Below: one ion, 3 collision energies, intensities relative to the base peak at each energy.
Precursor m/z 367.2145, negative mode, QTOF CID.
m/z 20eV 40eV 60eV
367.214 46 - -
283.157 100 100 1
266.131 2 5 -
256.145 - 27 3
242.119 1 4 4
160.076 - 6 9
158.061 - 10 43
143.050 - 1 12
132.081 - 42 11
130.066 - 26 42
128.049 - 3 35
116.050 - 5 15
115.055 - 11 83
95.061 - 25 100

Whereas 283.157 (C16H19N4O-) is the most intense fragment under gentle conditions, 95.061 (C5H7N2-) prevails under harsh ones.
By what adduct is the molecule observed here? [M-H]-
Annotate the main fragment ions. 283.157 C16H19N4O-; 256.145 C15H18N3O-; 158.061 C10H8NO-; 143.050 C10H7O-; 132.081 C9H10N-; 130.066 C9H8N-; 128.049 C9H6N-; 116.050 C8H6N-
Formula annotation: C21H28N4O2
Elucidated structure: Cc1cc(CNC(=O)C2Cc3ccccc3CN2C(=O)CC(C)C)n(C)n1
